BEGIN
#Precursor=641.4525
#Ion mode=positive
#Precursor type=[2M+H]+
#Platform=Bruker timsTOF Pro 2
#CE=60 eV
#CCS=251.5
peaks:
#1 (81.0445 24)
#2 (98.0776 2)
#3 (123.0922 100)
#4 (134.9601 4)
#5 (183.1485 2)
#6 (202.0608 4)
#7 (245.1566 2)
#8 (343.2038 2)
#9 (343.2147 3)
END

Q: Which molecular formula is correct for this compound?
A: C17H28N4O2
Q: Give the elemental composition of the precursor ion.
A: C34H57N8O4+
Q: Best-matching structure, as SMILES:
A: CC(C)n1cc(CN2CCCN(C(=O)C3CCOC3)CC2)cn1
